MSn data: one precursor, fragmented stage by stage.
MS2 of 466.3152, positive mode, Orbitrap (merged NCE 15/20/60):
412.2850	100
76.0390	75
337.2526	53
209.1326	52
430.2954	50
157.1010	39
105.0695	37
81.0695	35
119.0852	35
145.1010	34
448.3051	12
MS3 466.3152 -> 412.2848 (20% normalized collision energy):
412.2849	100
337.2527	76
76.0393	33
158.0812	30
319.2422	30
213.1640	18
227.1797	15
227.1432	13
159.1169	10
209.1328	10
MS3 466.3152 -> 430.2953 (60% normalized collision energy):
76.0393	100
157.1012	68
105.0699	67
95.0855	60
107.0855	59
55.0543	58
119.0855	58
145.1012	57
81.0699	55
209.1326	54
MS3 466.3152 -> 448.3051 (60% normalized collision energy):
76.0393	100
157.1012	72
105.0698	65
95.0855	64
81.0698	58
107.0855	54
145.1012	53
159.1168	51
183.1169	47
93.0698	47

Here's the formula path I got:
C26H44NO6+ -(H6O3)-> C26H38NO3+
C26H44NO6+ -(H4O2)-> C26H40NO4+
C26H44NO6+ -(H2O)-> C26H42NO5+
Note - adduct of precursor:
[M+H]+
Formula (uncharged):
C26H43NO6
Which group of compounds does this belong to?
Lipids and lipid-like molecules > Steroids and steroid derivatives > Bile acids, alcohols and derivatives
NP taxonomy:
Terpenoids / Steroids / Cholane steroids
What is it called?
Glycocholic acid
Putative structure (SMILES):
CC(CCC(=O)NCC(=O)O)C1CCC2C3C(O)CC4CC(O)CCC4(C)C3CC(O)C12C
Primary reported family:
Hominidae
